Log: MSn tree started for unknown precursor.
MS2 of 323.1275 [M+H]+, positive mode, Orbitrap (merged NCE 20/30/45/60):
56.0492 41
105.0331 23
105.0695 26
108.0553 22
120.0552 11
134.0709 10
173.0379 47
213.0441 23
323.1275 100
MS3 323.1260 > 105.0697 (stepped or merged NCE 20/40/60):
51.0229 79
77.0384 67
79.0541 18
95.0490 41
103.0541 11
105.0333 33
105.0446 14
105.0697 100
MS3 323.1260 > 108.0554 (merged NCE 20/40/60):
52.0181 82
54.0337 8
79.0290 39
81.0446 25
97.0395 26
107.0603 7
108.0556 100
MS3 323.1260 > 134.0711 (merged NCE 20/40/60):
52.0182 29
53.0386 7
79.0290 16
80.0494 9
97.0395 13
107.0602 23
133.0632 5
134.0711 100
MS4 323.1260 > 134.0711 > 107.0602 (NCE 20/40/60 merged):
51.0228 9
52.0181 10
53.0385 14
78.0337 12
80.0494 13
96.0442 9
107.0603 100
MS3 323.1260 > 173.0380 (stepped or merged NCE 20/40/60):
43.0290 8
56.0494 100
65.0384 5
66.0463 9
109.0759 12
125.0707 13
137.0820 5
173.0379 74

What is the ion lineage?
C13H19N6O2S+ -(C8H13N3O2S)-> C5H6N3+
C13H19N6O2S+ -(C6H11N3O2S)-> C7H8N3+ -(CHN)-> C6H7N2+
C13H19N6O2S+ -(C7H10N4)-> C6H9N2O2S+
{"formula": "C13H18N6O2S", "smiles": "Cc1nn(C)c(C)c1S(=O)(=O)NC1CN(c2cnccn2)C1"}
